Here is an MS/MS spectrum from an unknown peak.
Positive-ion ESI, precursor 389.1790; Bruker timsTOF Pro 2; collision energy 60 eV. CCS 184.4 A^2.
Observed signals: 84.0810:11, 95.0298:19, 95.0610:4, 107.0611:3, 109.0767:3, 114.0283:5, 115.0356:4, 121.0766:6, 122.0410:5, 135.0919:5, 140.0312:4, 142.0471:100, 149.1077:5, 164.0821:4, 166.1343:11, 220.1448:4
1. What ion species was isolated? [M+H]+
2. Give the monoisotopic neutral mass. 388.1711
3. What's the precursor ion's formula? C20H23F2N4O2+
4. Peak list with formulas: 166.1343 C9H16N3+; 142.0471 C7H6F2N+; 84.0810 C5H10N+
5. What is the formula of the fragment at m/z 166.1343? C9H16N3+
6. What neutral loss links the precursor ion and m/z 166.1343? C11H7F2NO2
7. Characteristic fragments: 84.0810 = tetrahydropyridinium (piperidine type)
8. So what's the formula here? C20H22F2N4O2
9. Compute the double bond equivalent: 11
10. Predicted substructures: amide; lactam; benzene ring; piperidine; pyrazole; aryl fluoride
11. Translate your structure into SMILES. N1(c2ccc(F)cc2F)CC(C(=O)N2CCC(c3c[nH]nc3C)CC2)CC1=O
